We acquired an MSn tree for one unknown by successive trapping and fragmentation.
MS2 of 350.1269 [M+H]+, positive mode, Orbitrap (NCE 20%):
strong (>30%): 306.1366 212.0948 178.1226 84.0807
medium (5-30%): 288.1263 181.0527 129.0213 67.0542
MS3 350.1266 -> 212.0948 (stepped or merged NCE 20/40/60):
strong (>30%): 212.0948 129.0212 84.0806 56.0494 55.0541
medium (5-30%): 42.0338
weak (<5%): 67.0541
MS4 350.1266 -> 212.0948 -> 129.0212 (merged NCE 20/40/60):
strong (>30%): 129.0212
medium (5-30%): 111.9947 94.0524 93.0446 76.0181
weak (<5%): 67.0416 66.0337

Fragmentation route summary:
C17H21ClN3O3+ -(C7H6O3)-> C10H15ClN3+ -(C5H9N)-> C5H6ClN2+
Which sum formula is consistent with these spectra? C17H20ClN3O3. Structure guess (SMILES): O=C(O)C1(C(=O)N2CCC(Nc3ncccc3Cl)CC2)CC=CC1.
